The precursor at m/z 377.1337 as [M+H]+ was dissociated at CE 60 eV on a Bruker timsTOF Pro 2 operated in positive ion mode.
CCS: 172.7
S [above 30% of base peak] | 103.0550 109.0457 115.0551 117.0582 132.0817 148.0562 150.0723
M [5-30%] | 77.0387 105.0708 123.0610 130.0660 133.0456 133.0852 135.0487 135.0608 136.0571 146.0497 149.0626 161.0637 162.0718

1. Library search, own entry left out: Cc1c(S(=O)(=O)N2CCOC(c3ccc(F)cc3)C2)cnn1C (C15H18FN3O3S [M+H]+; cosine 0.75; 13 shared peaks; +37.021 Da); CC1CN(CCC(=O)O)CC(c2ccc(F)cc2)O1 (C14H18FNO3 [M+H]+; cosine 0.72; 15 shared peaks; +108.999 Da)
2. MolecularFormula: C19H21FN2O3S
3. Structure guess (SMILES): O=S(=O)(N1CCc2ccccc2C1)N1CCOC(c2ccc(F)cc2)C1
